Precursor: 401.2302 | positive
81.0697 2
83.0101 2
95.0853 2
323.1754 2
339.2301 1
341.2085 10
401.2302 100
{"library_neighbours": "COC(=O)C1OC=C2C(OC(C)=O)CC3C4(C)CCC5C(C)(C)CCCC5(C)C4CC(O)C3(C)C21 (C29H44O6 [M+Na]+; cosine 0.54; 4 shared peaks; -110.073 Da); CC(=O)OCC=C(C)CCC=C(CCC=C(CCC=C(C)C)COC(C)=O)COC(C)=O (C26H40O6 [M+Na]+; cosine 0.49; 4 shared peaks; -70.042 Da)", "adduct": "[M+Na]+", "formula": "C22H34O5", "fragments": "341.2085 C20H30NaO3+", "class": "Lipids and lipid-like molecules > Prenol lipids > Diterpenoids", "np_class": "Terpenoids > Diterpenoids", "smiles": "CC(=O)OCC1=CCC2C(C)(C)CCCC2(C)C12CCC(C)(CC(=O)O)O2", "name": "17-Acetoxygrindelic acid", "reported_from": "Grindelia hirsutula, Grindelia camporum, Grindelia stricta, Grindelia squarrosa and others", "instrument": "Orbitrap ID-X", "collision_energy": "stepped or merged NCE 20/45/60"}
